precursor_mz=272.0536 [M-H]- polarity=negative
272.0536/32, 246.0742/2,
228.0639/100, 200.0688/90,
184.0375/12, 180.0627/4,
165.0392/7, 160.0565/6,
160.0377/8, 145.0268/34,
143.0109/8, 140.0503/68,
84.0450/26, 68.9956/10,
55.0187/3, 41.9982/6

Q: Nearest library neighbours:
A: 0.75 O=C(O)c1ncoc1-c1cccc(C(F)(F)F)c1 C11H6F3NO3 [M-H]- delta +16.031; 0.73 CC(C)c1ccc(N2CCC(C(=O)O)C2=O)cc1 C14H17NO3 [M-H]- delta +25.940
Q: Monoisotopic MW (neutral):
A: 273.0613
Q: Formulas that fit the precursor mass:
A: C10H15N3O2S2 (+1.1 ppm), C12H10F3NO3 (-1.5 ppm), C15H9F2NO2 (+2.7 ppm), C8H17FNO4PS (+3.2 ppm); 17 CHNOPSFCl formulas within 5 ppm
Q: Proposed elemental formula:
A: C12H10F3NO3
Q: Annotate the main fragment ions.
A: 228.0639 C11H9F3NO-, 200.0688 C10H9F3N-, 145.0268 C7H4F3-, 140.0503 C10H6N-, 84.0450 C4H6NO-
Q: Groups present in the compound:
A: carboxylic acid; lactam; benzene ring; trifluoromethyl
Q: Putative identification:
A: 3-(2-oxopyrrolidin-1-yl)-5-(trifluoromethyl)benzoic acid
Q: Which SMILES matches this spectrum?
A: O=C(O)c1cc(N2CCCC2=O)cc(C(F)(F)F)c1
Q: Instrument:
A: Orbitrap ID-X, MSn scans merged into one pseudo-MS2
Q: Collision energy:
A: stepped or merged NCE 20/30/40/60
